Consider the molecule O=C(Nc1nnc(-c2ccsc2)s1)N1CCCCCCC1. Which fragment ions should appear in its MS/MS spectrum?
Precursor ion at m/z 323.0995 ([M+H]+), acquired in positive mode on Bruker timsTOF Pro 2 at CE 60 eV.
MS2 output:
84.0814  9
95.0862  12
100.9808  10
108.9983  35
110.0063  100
112.1126  27
114.9675  10
123.0015  22
141.9778  11
150.9963  10
166.9735  10
209.9800  68
